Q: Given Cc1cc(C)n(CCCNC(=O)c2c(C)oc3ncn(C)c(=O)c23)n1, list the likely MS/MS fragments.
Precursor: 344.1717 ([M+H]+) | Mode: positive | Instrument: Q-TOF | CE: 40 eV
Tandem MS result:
strong (>30%): 191.046 [C9H7N2O3+]
medium (5-30%): 137.108 [C8H13N2+] 190.062 [C9H8N3O2+] 220.072 [C10H10N3O3+] 248.103 [C12H14N3O3+]
weak (<5%): 109.077 [C6H9N2+]
Ion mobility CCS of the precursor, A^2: 180.7
